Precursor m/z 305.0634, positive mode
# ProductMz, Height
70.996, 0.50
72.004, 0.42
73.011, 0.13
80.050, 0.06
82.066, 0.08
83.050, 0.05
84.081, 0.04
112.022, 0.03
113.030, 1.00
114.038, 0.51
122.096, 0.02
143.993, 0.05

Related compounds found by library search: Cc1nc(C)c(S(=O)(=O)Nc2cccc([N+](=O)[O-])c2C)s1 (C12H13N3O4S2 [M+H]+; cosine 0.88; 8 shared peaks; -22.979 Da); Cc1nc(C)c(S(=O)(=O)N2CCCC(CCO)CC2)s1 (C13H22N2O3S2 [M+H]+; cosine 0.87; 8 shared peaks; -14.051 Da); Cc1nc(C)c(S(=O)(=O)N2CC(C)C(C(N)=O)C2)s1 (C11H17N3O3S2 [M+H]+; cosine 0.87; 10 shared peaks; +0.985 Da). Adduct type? [M+H]+. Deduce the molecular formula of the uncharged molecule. C11H16N2O4S2. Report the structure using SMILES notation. Cc1nc(C)c(S(=O)(=O)N2CC(C)C(C(=O)O)C2)s1. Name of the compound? rac-(3R,4R)-1-[(2,4-dimethyl-1,3-thiazol-5-yl)sulfonyl]-4-methylpyrrolidine-3-carboxylic acid. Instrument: Bruker timsTOF Pro 2. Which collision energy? 60 eV. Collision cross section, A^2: 161.3.
